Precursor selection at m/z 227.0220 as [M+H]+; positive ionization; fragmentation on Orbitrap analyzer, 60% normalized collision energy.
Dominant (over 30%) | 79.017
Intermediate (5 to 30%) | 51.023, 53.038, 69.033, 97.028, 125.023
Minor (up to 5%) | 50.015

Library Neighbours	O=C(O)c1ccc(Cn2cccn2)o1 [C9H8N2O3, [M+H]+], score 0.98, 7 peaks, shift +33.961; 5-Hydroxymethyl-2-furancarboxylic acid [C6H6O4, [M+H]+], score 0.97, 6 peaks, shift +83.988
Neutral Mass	226.0145
Candidate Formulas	C6H10O7S (0.0 ppm), C9H7ClN2O3 (+0.9 ppm), C7H9ClF2N2S (+1.9 ppm), C7H3FN4O4 (+3.9 ppm), C6H8ClFN2O4 (-4.2 ppm); 10 CHNOPSFCl formulas within 5 ppm
Formula	C9H7ClN2O3
Rdbe	7
Smiles	O=C(O)c1ccc(Cn2cc(Cl)cn2)o1
